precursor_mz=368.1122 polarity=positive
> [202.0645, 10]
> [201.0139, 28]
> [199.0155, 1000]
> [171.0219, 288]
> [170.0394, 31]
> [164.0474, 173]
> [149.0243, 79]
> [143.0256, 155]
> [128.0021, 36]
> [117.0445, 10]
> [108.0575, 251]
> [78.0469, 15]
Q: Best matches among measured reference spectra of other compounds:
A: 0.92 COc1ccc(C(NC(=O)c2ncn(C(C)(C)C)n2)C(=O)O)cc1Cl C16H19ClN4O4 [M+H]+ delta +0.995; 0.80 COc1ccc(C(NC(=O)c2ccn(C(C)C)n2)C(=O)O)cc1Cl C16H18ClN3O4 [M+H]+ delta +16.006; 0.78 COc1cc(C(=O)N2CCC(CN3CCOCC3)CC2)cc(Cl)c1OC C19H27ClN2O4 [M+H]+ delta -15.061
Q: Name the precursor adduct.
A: [M+H]+
Q: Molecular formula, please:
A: C15H18ClN5O4
Q: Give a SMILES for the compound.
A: c1cc(OC)c(Cl)cc1C(NC(=O)c1nnn(C(C)(C)C)n1)C(=O)O
Q: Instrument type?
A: Bruker timsTOF Pro 2
Q: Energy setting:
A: 20/40/60 eV combined
Q: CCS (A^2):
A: 203.4
